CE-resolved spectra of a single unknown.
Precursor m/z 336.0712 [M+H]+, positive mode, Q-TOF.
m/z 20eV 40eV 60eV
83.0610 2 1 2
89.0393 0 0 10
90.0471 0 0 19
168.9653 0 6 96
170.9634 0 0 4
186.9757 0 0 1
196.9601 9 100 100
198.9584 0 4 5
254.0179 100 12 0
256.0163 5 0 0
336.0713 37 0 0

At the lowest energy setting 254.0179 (C11H13BrNO+) is the base peak; at the highest, 196.9601 (C8H6BrO+) is.
What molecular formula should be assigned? C15H18BrN3O. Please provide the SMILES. Cc1cc(C(=O)NCCCn2ccnc2C)ccc1Br.
